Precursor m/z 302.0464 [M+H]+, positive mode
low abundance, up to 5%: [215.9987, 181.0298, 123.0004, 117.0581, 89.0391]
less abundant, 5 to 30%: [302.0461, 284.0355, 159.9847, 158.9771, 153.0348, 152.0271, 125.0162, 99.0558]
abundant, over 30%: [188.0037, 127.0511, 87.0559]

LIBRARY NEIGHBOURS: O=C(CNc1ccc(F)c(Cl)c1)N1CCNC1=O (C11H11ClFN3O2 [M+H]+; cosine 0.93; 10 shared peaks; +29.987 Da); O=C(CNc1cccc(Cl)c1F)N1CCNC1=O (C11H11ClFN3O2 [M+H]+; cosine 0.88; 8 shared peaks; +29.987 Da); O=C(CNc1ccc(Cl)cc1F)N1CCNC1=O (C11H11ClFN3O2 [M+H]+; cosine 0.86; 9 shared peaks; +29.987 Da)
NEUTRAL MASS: 301.0385
FORMULA: C12H13Cl2N3O2
FRAGMENTS: 188.0037 C8H8Cl2N+, 152.0271 C8H7ClN+, 127.0511 C5H7N2O2+, 125.0162 C7H6Cl+, 87.0559 C3H7N2O+
DIAGNOSTIC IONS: 125.0162 = chlorobenzyl
RDBE: 7
GROUPS: amide, imide, aniline nitrogen, urea, benzene ring, aryl chloride
SMILES: Cc1c(Cl)cc(NCC(=O)N2CCNC2=O)cc1Cl
NAME: 1-{2-[(3,5-dichloro-4-methylphenyl)amino]acetyl}imidazolidin-2-one
INSTRUMENT: Bruker timsTOF Pro 2
COLLISION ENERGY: 20/40/60 eV combined
CCS: 168.6
